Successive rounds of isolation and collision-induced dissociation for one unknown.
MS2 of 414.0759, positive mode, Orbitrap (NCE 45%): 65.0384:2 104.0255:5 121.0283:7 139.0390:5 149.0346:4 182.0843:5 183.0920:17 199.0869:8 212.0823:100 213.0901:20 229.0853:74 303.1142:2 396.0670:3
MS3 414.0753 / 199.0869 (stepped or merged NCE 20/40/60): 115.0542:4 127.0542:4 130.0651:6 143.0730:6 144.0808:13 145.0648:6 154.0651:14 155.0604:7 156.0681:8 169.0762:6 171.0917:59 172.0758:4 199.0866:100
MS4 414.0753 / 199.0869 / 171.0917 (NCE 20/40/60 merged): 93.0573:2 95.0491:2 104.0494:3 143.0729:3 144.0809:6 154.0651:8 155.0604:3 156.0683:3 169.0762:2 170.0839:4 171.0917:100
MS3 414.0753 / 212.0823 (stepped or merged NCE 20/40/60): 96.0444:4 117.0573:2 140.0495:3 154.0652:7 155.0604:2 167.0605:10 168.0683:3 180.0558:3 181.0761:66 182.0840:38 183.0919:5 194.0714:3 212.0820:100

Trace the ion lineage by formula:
C19H16N3O6S+, minus C7H5NO5S gives C12H11N2O+, minus CO gives C11H11N2+
C19H16N3O6S+, minus C7H6O5S gives C12H10N3O+
- Note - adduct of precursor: [M+H]+
- Write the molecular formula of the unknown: C19H15N3O6S
- What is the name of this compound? Alofanib
- Putative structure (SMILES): Cc1cc([N+](=O)[O-])c(NS(=O)(=O)c2cccc(C(=O)O)c2)cc1-c1cccnc1
